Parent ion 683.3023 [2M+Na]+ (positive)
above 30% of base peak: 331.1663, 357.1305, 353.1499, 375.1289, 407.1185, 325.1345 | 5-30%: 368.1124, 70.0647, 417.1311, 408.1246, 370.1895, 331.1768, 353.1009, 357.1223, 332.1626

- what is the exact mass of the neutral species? 330.1580
- What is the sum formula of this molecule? C18H22N2O4
- Fragment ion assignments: 70.0647 C4H8N+
- Name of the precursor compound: 1-(3-methoxy-1,2-oxazole-5-carbonyl)-4-[(4-methoxyphenyl)methyl]piperidine
- Predicted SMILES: COc1ccc(CC2CCN(C(=O)c3cc(OC)no3)CC2)cc1
- Instrument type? Bruker timsTOF Pro 2
- Energy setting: 20/40/60 eV combined
- CCS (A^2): 263.2
